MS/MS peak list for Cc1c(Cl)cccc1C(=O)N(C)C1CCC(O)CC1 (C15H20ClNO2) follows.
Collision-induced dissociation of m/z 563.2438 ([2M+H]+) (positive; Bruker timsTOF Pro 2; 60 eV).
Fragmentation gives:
#mass	relative abundance	label
79.0550	8	C6H7+
81.0708	12	C6H9+
127.0313	5	C7H8Cl+
147.0441	20
153.0106	31	C8H6ClO+
184.0535	100	C9H11ClNO+
264.1122	3
282.1264	18	C15H21ClNO2+
CCS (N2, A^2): 233.3
